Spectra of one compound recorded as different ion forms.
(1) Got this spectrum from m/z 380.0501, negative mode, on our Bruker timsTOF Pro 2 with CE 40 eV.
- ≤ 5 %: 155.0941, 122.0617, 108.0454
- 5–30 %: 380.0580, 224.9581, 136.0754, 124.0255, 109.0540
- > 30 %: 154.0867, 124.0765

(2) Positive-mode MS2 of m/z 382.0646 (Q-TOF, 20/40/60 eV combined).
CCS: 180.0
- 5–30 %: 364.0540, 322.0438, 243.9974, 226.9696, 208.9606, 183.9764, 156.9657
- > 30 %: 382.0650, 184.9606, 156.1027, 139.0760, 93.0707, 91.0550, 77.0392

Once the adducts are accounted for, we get 381.0574 from 380.0501 as [M-H]-; 381.0573 from 382.0646 as [M+H]+.
formula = C17H20BrNO4
fragments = from the [M+H]+ precursor, 156.1027 C8H14NO2+, 139.0760 C8H11O2+, 93.0707 C7H9+, 91.0550 C7H7+, 77.0392 C6H5+
name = 3-(4-bromophenyl)-3-({6-oxaspiro[2.5]octan-1-yl}formamido)propanoic acid
smiles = O=C(O)CC(NC(=O)C1CC12CCOCC2)c1ccc(Br)cc1
